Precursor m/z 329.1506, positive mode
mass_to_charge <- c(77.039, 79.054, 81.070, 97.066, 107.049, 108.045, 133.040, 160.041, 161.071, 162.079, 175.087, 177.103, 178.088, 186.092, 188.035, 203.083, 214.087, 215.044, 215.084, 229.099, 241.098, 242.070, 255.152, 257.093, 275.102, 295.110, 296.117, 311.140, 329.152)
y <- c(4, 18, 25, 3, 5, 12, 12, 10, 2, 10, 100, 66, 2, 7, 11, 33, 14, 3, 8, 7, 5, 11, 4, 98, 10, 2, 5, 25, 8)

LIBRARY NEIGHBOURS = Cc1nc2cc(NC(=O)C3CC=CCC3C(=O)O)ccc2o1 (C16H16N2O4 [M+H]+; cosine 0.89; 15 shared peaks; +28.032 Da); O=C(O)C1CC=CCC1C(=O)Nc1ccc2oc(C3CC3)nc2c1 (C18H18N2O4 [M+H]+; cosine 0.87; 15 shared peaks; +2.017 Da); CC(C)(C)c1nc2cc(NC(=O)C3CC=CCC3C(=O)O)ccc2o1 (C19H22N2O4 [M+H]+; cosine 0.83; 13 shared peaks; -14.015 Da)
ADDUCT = [M+H]+
NEUTRAL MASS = 328.1423
CANDIDATE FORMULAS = C11H20N8O2S (+1.0 ppm), C16H25FN2S2 (-3.0 ppm), C18H20N2O4 (+3.1 ppm); 50 CHNOPSFCl formulas within 10 ppm
FORMULA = C18H20N2O4
FRAGMENTS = 311.140 C18H19N2O3+; 257.093 C14H13N2O3+; 203.083 C11H11N2O2+; 177.103 C10H13N2O+; 175.087 C10H11N2O+
NEUTRAL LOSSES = H2O (water) to 311.140
SMILES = CC(C)c1nc2cc(NC(=O)C3CC=CCC3C(=O)O)ccc2o1
INSTRUMENT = Bruker timsTOF Pro 2
COLLISION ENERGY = 40 eV
CCS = 184.1
